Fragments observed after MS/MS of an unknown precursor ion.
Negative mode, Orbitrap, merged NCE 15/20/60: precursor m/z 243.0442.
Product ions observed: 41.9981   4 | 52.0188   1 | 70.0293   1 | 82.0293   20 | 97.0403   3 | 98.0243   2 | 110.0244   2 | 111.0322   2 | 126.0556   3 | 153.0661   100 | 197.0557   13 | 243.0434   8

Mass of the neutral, [M-H]- basis: 243.0442 + 1.0073 = 244.0515 Da
We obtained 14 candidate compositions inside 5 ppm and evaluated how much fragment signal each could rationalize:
C7H14F2N2OS2 -0.3 ppm, 28%
C9H12N2O4S -1.2 ppm, 100%
C7H6F2N6O2 -2.3 ppm, 24%
C6H10F2N2O6 +3.2 ppm, 24%
C8H10FN4O2P -4.4 ppm, 91%
m/z 197.0557: C8H9N2O4- (C9H12N2O4S); unassigned (C8H10FN4O2P).
Fragments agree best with C9H12N2O4S, which has 5 rings plus double bonds and a -1.2 ppm error.
Peak-by-peak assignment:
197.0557 C8H9N2O4-, loss of CH2S
153.0661 C7H9N2O2-, loss of C2H2O2S
82.0293 C4H4NO-, loss of C5H7NO3S
41.9981 CNO-, loss of C8H11NO3S; cyanate
Compound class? Organic acids and derivatives > Carboxylic acids and derivatives > Amino acids, peptides, and analogues
Name: Pidotimod; Formula: C9H12N2O4S; SMILES: O=C1CCC(C(=O)N2CSCC2C(=O)O)N1
